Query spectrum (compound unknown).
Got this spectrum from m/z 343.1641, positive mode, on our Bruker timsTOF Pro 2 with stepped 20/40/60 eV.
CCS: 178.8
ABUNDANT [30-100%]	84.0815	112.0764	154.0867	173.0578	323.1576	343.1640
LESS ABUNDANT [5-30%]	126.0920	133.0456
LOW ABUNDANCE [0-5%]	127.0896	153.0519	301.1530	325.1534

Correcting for [M+H]+, the parent compound comes out at 343.1641 - 1.0073 = 342.1568 Da.
Got 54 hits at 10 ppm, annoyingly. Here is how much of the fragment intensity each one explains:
C12H27FN4O2S2 +2.6 ppm, 85%
C17H21F3N2O2 +3.8 ppm, 99%
C15H18N8O2 +4.5 ppm, 86%
C16H23FN2O5 -6.7 ppm, 86%
C17H21F3N2O2 accounts for m/z 323.1576 as C17H21F2N2O2+, something the runner-up C15H18N8O2 cannot do.
Fragment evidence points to C17H21F3N2O2; deviation +3.8 ppm, 7 rings plus double bonds.
Identify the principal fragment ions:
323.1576 C17H21F2N2O2+, loss of hydrogen fluoride (FH)
301.1530 C15H20F3N2O+, loss of ketene (C2H2O)
173.0578 C9H8F3+, loss of C8H14N2O2
154.0867 C8H12NO2+, loss of C9H10F3N
126.0920 C7H12NO+, loss of C10H10F3NO
112.0764 C6H10NO+, loss of C11H12F3NO
84.0815 C5H10N+, loss of C12H12F3NO2; tetrahydropyridinium (piperidine type)
Proposed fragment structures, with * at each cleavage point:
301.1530 *N1CCCC(C(=O)NCc2ccc(C(F)(F)F)cc2C)C1
173.0578 *Cc1ccc(C(F)(F)F)cc1C
154.0867 *C(=O)C1CCCN(C(C)=O)C1
126.0920 *C1CCCN(C(C)=O)C1
The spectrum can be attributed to 1-acetyl-N-{[2-methyl-4-(trifluoromethyl)phenyl]methyl}piperidine-3-carboxamide, C17H21F3N2O2, c1cc(C(F)(F)F)cc(C)c1CNC(=O)C1CCCN(C(C)=O)C1.
Without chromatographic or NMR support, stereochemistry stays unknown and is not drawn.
